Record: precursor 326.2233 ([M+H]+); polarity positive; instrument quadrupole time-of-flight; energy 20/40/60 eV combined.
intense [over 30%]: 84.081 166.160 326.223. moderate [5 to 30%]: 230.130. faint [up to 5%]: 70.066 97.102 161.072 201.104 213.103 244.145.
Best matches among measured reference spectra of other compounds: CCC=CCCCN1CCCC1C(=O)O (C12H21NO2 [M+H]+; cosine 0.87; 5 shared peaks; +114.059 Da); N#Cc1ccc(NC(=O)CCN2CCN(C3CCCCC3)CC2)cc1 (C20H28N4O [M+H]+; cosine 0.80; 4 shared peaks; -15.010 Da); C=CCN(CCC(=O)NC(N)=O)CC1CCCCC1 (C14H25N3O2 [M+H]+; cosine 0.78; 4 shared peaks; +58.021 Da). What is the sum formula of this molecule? C20H27N3O. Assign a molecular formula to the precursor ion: C20H28N3O+. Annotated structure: Cn1c(CN(CC2CCCCC2)C2CC2)nc2ccccc2c1=O.
